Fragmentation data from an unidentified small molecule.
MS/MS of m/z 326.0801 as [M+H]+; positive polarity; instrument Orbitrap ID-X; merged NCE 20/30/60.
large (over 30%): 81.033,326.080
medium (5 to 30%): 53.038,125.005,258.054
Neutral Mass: 325.0730
Fragments: 258.054 C12H9ClN5+; 81.033 C5H5O+; 53.038 C4H5+
Formula: C16H12ClN5O
Rdbe: 13
Groups: aniline nitrogen, benzene ring, furan, pyrazole, pyrimidine, aryl chloride
Smiles: C(Nc1ncnc2c1cnn2-c1ccccc1Cl)c1ccco1
